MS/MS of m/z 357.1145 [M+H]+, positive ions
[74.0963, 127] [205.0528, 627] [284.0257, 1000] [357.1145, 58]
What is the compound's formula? C15H21ClN4O2S
Enter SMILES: CCN(CC)S(=O)(=O)NC(c1ccc(Cl)cc1)c1nccn1C
MS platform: Orbitrap ID-X
Which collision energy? 15% (normalized)
